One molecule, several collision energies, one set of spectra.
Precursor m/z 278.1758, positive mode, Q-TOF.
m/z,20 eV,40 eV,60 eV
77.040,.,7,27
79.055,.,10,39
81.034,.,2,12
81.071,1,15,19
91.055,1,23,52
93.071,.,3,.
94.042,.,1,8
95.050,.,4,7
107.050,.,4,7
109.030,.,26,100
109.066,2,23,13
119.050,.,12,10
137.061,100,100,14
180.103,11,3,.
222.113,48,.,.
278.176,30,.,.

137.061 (C8H9O2+) rules the low-energy spectrum, and 109.030 (C6H5O2+) rules the high-energy one.
PRECURSOR_TYPE:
[M+H]+
Key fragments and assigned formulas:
222.113 C12H16NO3+, 180.103 C10H14NO2+, 137.061 C8H9O2+, 119.050 C8H7O+, 109.066 C7H9O+, 109.030 C6H5O2+, 91.055 C7H7+, 81.071 C6H9+
Elemental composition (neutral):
C16H23NO3
Proposed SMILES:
CC(C)c1ccoc1C(=O)N1CCOCC1CC1CC1
Annotated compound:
3-(cyclopropylmethyl)-4-[3-(propan-2-yl)furan-2-carbonyl]morpholine
